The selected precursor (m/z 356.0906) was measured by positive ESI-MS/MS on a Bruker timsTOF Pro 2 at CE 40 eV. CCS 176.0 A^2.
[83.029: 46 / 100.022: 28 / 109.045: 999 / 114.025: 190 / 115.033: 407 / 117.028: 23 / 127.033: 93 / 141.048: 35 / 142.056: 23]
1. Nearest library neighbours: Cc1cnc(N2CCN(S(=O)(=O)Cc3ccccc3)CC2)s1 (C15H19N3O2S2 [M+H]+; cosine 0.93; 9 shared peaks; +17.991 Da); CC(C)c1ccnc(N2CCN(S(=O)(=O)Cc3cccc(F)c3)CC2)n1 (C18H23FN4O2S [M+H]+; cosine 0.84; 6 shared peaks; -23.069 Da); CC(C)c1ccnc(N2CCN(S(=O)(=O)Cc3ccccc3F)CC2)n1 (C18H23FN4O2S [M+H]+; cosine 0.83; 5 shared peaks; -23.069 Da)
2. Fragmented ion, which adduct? [M+H]+
3. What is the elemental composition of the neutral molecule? C15H18FN3O2S2
4. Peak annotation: 141.048 C6H9N2S+, 127.033 C5H7N2S+, 115.033 C4H7N2S+, 114.025 C4H6N2S+, 109.045 C7H6F+
5. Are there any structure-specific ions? 109.045 = fluorobenzyl
6. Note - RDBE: 8
7. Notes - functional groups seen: sulfonamide, benzene ring, piperazine, thiazole, aryl fluoride
8. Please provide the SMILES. Cc1csc(N2CCN(S(=O)(=O)Cc3cccc(F)c3)CC2)n1
9. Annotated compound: 1-[(3-fluorophenyl)methanesulfonyl]-4-(4-methyl-1,3-thiazol-2-yl)piperazine
